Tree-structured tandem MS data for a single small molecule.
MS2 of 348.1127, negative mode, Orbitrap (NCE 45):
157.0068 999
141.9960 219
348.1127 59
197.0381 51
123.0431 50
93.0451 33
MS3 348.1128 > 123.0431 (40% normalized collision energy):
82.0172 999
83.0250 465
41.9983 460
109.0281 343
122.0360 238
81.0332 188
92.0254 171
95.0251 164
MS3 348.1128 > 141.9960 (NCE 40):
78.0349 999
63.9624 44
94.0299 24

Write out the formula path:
C15H18N5O3S- -(C10H13N2O2S)-> C5H5N3O-
C15H18N5O3S- -(C10H14N4O)-> C5H4NO2S-
Adduct	[M-H]-
Formula	C15H19N5O3S
Smiles	c1cnc(N2CCC(NS(=O)(=O)c3cccnc3)C2)c(OCC)n1
Name	N-[1-(3-ETHOXYPYRAZIN-2-YL)PYRROLIDIN-3-YL]PYRIDINE-3-SULFONAMIDE
